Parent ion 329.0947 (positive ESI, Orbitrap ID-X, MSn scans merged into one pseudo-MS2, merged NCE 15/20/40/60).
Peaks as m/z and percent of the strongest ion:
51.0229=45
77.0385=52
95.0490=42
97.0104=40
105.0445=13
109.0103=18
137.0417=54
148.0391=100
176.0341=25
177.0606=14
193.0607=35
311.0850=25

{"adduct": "[M+H]+", "candidate_formulas": "C12H23Cl2N2O2P (0.0 ppm), C20H12F4 (-0.3 ppm), C17H16N2O3S (-2.3 ppm), C17H19ClF2S (+3.1 ppm); 41 CHNOPSFCl formulas within 5 ppm", "formula": "C17H16N2O3S", "rdbe": "11", "smiles": "O=C(Cn1c(=O)oc2ccccc21)NCC1(c2ccsc2)CC1"}
